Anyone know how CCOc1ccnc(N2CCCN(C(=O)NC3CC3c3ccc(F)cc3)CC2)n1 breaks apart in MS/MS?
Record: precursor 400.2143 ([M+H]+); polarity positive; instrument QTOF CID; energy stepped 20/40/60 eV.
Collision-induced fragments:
124.0512 = 240
138.0669 = 268
152.0826 = 484
180.1140 = 280
221.1043 = 460 <C10H13N4O2+>
223.1563 = 733
249.1353 = 663 <C12H17N4O2+>
400.2152 = 1000 <C21H27FN5O2+>
CCS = 189.6
